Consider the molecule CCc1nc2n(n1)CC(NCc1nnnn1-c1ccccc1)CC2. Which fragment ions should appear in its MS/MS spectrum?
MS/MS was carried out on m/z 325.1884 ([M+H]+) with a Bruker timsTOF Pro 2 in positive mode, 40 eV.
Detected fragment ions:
above 30% of base peak at m/z 131.0608 [C8H7N2+]	150.1030 [C8H12N3+]	179.1296 [C9H15N4+].
5-30% at m/z 68.0497 [C4H6N+]	82.0653 [C5H8N+]	119.0605 [C7H7N2+]	124.0871 [C6H10N3+]	148.0872 [C8H10N3+].
